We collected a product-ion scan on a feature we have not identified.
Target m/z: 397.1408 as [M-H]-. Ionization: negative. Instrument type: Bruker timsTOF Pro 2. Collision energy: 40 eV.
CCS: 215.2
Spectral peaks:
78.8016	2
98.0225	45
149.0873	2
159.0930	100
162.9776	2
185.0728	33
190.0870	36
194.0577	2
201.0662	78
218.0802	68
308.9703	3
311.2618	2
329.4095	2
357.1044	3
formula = C21H22N2O6
name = 2-methoxy-5-({[1-(2-methoxyphenyl)-5-oxopyrrolidin-3-yl]formamido}methyl)benzoic acid
smiles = COc1ccccc1N1CC(C(=O)NCc2ccc(OC)c(C(=O)O)c2)CC1=O
